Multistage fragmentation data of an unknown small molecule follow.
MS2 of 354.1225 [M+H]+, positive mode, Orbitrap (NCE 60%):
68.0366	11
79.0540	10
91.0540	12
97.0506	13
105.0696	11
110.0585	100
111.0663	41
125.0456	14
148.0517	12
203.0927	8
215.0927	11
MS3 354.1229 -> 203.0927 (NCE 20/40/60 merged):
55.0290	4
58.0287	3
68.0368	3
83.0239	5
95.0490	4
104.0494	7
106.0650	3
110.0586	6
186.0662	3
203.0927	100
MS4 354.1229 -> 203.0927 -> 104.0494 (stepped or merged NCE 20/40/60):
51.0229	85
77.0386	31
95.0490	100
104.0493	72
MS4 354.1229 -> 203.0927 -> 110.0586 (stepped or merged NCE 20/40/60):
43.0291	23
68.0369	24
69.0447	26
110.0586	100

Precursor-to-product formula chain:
C14H20N5O4S+ -(C4H9NO3S)-> C10H11N4O+ -(C6H5O)-> C4H6N4+
Formula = C14H19N5O4S
Smiles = c1(N)nc(N)ncc1Oc1cc(S(N)(=O)=O)c(OC)cc1C(C)C
Name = Gefapixant
